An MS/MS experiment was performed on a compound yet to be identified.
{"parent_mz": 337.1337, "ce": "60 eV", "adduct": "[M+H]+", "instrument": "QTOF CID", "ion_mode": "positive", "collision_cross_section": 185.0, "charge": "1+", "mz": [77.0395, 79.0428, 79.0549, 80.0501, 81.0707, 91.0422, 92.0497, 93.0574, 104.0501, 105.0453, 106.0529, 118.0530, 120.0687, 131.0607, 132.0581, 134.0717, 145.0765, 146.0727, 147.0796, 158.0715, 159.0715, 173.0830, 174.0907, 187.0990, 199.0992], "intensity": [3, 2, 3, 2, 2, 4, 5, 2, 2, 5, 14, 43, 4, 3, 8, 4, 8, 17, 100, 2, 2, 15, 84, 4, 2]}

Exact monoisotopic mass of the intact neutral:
336.1256
Molecular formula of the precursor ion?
C15H21N4O3S+
Peak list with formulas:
173.0830 C9H9N4+; 146.0727 C8H8N3+; 92.0497 C6H6N+; 91.0422 C6H5N+
The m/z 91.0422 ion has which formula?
C6H5N+
The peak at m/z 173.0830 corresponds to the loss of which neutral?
C6H12O3S
Peaks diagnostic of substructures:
77.0395 = phenyl
Determine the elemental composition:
C15H20N4O3S
RDBE:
8
What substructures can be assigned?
aniline nitrogen, sulfonamide, benzene ring
Predicted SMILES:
Cn1cnc(-c2cccc(NS(=O)(=O)CC3CCCCO3)c2)n1
Assigned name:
N-[3-(1-methyl-1H-1,2,4-triazol-3-yl)phenyl]-1-(oxan-2-yl)methanesulfonamide
